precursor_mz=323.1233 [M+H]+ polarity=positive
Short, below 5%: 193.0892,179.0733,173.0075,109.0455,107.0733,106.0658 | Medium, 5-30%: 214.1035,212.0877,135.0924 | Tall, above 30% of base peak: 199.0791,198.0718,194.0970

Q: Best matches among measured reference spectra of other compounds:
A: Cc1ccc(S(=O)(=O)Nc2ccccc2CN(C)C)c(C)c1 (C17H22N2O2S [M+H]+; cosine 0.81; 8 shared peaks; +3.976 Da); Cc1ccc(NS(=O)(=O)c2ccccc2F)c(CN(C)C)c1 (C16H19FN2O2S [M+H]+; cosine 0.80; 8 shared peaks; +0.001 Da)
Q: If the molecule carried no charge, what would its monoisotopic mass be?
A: 322.1151
Q: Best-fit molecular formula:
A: C16H19FN2O2S
Q: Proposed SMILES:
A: Cc1ccc(S(=O)(=O)Nc2ccccc2CN(C)C)c(F)c1
Q: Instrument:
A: Bruker timsTOF Pro 2
Q: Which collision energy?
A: 40 eV
